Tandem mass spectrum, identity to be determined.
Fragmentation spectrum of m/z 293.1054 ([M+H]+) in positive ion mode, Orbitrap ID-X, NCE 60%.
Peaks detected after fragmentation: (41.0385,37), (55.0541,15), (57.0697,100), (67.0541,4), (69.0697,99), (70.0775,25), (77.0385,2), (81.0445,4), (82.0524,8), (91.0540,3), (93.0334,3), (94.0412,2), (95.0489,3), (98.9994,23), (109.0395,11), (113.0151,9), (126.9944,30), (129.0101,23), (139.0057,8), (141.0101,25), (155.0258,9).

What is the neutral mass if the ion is [M+H]+? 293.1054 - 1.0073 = 292.0981 Da.
Of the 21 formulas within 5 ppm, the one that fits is C15H17ClN2O2 (+0.9 ppm, RDBE 8).
Given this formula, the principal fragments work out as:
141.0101 C7H6ClO+, loss of C8H12N2O
129.0101 C6H6ClO+, loss of C9H12N2O
126.9944 C6H4ClO+, loss of C9H14N2O
70.0775 C5H10+, loss of C10H8ClN2O2
69.0697 C5H9+, loss of C10H9ClN2O2
57.0697 C4H9+, loss of C11H9ClN2O2; butyl cation
41.0385 C3H5+, loss of C12H13ClN2O2
Substructure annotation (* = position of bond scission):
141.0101 *C(*)Oc1ccc(Cl)cc1
129.0101 *Oc1ccc(Cl)cc1
126.9944 *Oc1ccc(Cl)cc1
57.0697 *C(C)(C)C
Class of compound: Benzenoids / Phenol ethers
Identified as Climbazole (C15H17ClN2O2); SMILES: O(c1ccc(Cl)cc1)C(C(=O)C(C)(C)C)n1ccnc1
